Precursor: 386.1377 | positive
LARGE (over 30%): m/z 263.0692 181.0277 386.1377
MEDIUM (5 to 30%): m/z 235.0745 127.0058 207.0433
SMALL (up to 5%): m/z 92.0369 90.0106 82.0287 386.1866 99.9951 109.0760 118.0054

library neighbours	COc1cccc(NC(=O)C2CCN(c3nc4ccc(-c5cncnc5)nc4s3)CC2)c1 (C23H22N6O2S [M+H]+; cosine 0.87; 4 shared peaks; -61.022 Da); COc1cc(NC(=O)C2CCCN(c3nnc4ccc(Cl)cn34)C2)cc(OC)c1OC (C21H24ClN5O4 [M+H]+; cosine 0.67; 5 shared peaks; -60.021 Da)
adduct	[M+H]+
formula	C19H20ClN5O2
name	1-{8-CHLORO-[1,2,4]TRIAZOLO[4,3-A]PYRIDIN-3-YL}-N-(3-METHOXYPHENYL)PIPERIDINE-4-CARBOXAMIDE
smiles	COc1cccc(NC(=O)C2CCN(c3nnc4c(Cl)cccn34)CC2)c1
instrument	Orbitrap ID-X
collision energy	NCE 20/30/60 merged
